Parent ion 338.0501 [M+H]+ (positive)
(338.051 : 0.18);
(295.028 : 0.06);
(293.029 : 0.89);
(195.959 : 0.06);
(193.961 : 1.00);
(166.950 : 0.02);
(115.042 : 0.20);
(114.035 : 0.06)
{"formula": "C14H16BrN3O2", "neutral_losses": "CH3NO (formamide (or NH3 + CO)) to 293.029", "smiles": "C1COC(C)C(C(N)=O)N1Cc1ccc(C#N)cc1Br", "instrument": "Bruker timsTOF Pro 2", "collision_energy": "20/40/60 eV combined", "ccs": "168.0"}
